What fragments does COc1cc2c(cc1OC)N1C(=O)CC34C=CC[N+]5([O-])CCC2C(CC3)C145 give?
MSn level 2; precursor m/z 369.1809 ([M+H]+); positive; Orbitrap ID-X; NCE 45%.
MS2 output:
strong (>30%): 352.1779
medium (5-30%): 337.1544 351.1699
weak (<5%): 158.0957 190.0858 242.1171 294.1487 309.1600 324.1833 369.1806
